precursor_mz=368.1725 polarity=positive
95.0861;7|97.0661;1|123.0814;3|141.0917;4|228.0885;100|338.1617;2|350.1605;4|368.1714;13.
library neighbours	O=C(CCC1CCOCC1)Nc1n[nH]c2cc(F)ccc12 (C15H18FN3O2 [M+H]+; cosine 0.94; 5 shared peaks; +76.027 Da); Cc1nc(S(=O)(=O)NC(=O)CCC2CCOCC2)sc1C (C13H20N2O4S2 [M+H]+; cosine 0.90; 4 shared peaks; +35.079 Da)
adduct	[M+H]+
neutral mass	367.1644
candidate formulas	C19H21N5O3 (+2.1 ppm), C19H29NO2S2 (+3.4 ppm), C14H27FN3O5P (-5.5 ppm); 56 CHNOPSFCl formulas within 10 ppm
formula	C19H21N5O3
fragments	350.1605 C19H20N5O2+; 228.0885 C11H10N5O+; 141.0917 C8H13O2+; 95.0861 C7H11+
smiles	C1CC(CCC(=O)Nc2ccc(-n3ncc4c(=O)[nH]cnc43)cc2)CCO1
instrument	Bruker timsTOF Pro 2
collision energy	20 eV
ccs	195.9
